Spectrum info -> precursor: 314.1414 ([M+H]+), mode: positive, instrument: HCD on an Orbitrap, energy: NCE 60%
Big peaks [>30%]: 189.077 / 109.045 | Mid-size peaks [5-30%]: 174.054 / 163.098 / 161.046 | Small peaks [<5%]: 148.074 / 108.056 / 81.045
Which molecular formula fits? C16H16FN5O
Output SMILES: CCc1nc2c(NC(=O)NCc3ccc(F)cc3)cccn2n1
Name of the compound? 3-{2-ETHYL-[1,2,4]TRIAZOLO[1,5-A]PYRIDIN-8-YL}-1-[(4-FLUOROPHENYL)METHYL]UREA
